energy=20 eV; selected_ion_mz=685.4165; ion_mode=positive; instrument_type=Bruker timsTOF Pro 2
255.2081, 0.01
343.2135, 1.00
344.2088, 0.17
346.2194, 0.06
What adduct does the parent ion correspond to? [2M+H]+. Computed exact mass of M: 342.2056. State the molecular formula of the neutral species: C19H26N4O2. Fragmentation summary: 343.2135 C19H27N4O2+. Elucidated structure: CC(C)Cn1nc(C(=O)N2CC(CN)CC2C)c2ccccc2c1=O.
